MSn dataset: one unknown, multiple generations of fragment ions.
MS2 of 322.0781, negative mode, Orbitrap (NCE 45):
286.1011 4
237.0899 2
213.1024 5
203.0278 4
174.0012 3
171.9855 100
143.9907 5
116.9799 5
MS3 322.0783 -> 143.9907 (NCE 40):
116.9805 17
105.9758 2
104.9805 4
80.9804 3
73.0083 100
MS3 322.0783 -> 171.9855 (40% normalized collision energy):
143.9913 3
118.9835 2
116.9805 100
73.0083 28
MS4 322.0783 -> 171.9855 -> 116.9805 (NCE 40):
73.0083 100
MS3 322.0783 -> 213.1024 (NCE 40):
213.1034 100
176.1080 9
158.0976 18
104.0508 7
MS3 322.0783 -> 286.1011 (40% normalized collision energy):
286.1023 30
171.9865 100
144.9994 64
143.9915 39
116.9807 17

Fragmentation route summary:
C15H17ClN3OS- -(C7H15ClN2O)-> C8H2NS-
C15H17ClN3OS- -(C6H15ClN2)-> C9H2NOS- -(C2HNO)-> C7HS-
C15H17ClN3OS- -(ClH)-> C15H16N3OS-
Q: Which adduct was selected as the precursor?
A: [M-H]-
Q: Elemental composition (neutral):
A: C15H18ClN3OS
Q: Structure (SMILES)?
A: O=C(c1c[nH]cc1-c1ccc(Cl)s1)N1CCCC(NC)C1
